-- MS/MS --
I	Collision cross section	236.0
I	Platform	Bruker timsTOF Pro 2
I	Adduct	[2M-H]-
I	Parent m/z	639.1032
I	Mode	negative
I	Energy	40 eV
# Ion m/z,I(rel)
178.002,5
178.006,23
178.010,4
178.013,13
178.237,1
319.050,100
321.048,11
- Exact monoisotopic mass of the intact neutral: 320.0564
- Which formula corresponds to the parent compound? C15H13ClN2O4
- Precursor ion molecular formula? C30H25Cl2N4O8-
- Propose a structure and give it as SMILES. O=C(O)C1CCN(C(=O)c2cc(-c3cccc(Cl)c3)on2)C1
